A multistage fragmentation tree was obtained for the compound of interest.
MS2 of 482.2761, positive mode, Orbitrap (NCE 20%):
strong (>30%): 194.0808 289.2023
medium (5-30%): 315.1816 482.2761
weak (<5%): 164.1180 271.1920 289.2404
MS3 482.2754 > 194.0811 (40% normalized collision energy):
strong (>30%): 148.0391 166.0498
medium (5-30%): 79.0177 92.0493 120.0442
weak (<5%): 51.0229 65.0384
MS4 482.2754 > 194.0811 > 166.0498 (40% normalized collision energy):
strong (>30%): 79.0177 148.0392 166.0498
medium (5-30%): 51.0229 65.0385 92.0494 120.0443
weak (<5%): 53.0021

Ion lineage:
C26H36N5O4+ -(C16H24N4O)-> C10H12NO3+ -(C2H4)-> C8H8NO3+
Precursor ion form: [M+H]+
Empirical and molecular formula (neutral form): C26H35N5O4
Predicted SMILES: CCOC(=O)c1[nH]c(C)c(C(=O)N2CCC(CC(=O)N3CCN(c4ccccn4)CC3)CC2)c1C
